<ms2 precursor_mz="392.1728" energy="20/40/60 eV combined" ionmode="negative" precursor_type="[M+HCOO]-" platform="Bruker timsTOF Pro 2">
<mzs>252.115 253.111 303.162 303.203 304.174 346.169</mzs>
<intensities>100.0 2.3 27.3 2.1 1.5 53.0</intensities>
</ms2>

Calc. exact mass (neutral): 347.1758. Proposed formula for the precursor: C18H23FN5O4-. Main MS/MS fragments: 346.169 C17H21FN5O2-; 252.115 C12H15FN3O2-. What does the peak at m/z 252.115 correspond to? C12H15FN3O2-. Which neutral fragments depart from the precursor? CH2O2 (formic acid from the adduct) to 346.169. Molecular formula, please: C17H22FN5O2. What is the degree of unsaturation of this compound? 9. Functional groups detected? methoxy; aniline nitrogen; urea; benzene ring; piperazine; pyrazole; aryl fluoride. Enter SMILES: COc1cc(N2CCN(C(=O)NCc3c[nH]nc3C)CC2)ccc1F.
